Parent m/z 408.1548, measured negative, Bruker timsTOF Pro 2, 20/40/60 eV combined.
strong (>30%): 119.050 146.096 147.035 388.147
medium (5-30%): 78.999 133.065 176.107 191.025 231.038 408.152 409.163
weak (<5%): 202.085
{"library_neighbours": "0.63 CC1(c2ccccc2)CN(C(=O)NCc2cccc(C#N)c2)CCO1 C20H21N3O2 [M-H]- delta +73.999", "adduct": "[M-H]-", "formula": "C20H22F3N3O3", "fragments": "388.147 C20H20F2N3O3-; 176.107 C11H14NO-; 146.096 C10H12N-; 133.065 C9H9O-; 119.050 C8H7O-", "rdbe": "10", "groups": "urea; benzene ring; pyridine; morpholine; trifluoromethyl", "smiles": "CC1(c2ccccc2)CN(C(=O)NCc2cccnc2OCC(F)(F)F)CCO1"}
